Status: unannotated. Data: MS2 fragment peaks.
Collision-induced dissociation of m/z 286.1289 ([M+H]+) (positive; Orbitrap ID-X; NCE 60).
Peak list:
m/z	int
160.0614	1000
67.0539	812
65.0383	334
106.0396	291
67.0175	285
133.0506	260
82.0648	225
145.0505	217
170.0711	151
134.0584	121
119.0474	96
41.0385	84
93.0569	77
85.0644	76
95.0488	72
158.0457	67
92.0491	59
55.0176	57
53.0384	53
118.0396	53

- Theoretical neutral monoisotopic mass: 285.1226
- What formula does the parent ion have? C14H16N5O2+
- Which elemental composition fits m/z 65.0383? C5H5+
- m/z 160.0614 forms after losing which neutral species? C7H10O2
- Which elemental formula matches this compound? C14H15N5O2
- Translate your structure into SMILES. COCC1(Cc2nc(-c3cccn4ncnc34)no2)CC1
